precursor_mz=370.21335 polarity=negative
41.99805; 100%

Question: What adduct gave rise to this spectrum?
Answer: [M-H]-
Question: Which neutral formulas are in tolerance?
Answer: C21H29N3O3 (-0.7 ppm), C13H33N5O5S (+1.0 ppm), C14H34FN5OS2 (+4.7 ppm); 19 CHNOPSFCl formulas within 5 ppm
Question: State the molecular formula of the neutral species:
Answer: C21H29N3O3
Question: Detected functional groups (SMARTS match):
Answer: amide; alcohol; benzene ring; pyrazole
Question: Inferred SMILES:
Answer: CC(C)OCc1ccccc1CC(=O)NC1CC(Cn2cccn2)CC1O
Question: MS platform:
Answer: Orbitrap ID-X
Question: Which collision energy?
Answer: NCE 30%
